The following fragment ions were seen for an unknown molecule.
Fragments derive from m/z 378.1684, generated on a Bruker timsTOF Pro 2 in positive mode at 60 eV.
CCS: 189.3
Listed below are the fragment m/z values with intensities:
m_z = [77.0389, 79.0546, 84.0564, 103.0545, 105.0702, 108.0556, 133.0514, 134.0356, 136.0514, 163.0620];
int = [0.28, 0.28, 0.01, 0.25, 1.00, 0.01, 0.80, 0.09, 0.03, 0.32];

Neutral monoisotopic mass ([M+H]+): 378.1684 - 1.0073 = 377.1611 Da
Mass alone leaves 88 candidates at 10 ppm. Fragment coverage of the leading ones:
C16H20FN7O3 -0.1 ppm, 100%
C19H19N7O2 +2.9 ppm, 100%
C23H23NO4 -4.2 ppm, 100%
Fragment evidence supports C19H19N7O2 and C23H23NO4 equally; accepted formula C19H19N7O2 at +2.9 ppm with RDBE 14.
How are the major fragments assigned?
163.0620 C7H7N4O+, loss of C12H13N3O
133.0514 C6H5N4+, loss of C13H15N3O2
105.0702 C8H9+, loss of C11H11N7O2
79.0546 C6H7+, loss of C13H13N7O2
77.0389 C6H5+, loss of C13H15N7O2; phenyl
Substructure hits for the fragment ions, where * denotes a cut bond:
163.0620 *Cn1cnc2c(cnn2C)c1=O
105.0702 *CCc1ccccc1
79.0546 *c1ccccc1
77.0389 *c1ccccc1
Annotation: Cn1ncc2c(=O)n(CC(=O)Nc3ccnn3CCc3ccccc3)cnc21, C19H19N7O2
